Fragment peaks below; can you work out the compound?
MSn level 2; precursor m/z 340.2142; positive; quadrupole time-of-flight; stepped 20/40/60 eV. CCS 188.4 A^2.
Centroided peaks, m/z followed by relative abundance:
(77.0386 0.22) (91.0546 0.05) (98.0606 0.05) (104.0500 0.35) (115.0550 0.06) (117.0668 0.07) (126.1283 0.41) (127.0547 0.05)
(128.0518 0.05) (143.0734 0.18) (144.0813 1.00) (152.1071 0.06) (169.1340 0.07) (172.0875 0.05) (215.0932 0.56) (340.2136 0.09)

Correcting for [M+H]+, the parent compound comes out at 340.2142 - 1.0073 = 339.2069 Da.
How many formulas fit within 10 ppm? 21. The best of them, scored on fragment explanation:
C16H26FN5O2 -0.4 ppm, 76%
C17H30N3O2P -1.9 ppm, 76%
C19H25N5O +3.0 ppm, 96%
C19H25N5O (+3.0 ppm, RDBE 10) gives the best fit to the product ions.
Explaining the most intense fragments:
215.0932 C11H11N4O+, loss of C8H15N
172.0875 C10H10N3+, loss of C9H16N2O
169.1340 C9H17N2O+, loss of C10H9N3
152.1071 C9H14NO+, loss of C10H12N4
126.1283 C8H16N+, loss of C11H10N4O
104.0500 C7H6N+, loss of C12H20N4O
98.0606 C5H8NO+, loss of C14H18N4
91.0546 C7H7+, loss of C12H19N5O
77.0386 C6H5+, loss of C13H21N5O; phenyl
Interpreted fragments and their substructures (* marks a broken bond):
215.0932 *C(=O)NC(C)c1cn(-c2ccccc2)nn1
172.0875 *C(C)c1cn(-c2ccccc2)nn1
169.1340 *NC(=O)N(CC1CC1)CC1CC1
152.1071 *C(=O)N(CC1CC1)CC1CC1
We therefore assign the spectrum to CC(NC(=O)N(CC1CC1)CC1CC1)c1cn(-c2ccccc2)nn1, a compound of formula C19H25N5O.
